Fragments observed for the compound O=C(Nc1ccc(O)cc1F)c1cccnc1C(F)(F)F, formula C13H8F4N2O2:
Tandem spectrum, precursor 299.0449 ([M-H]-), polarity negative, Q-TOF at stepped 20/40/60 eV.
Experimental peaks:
> 30 %: 299.045 / 279.039
5–30 %: 125.028 / 152.015 / 146.022 / 250.037 / 136.021 / 278.032 / 259.033 / 105.022 / 210.043
≤ 5 %: 211.031 / 104.014 / 183.036 / 182.048 / 231.037
